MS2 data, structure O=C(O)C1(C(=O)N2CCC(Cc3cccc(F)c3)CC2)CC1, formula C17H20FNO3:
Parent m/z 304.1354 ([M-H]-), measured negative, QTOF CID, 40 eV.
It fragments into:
strong (>30%): 163.093 [C11H12F-] 135.061 [C9H8F-] 109.046 [C7H6F-]
medium (5-30%): 161.077 [C11H10F-] 133.045 [C9H6F-] 84.046 [C4H6NO-]
weak (<5%): 95.031 [C6H4F-]
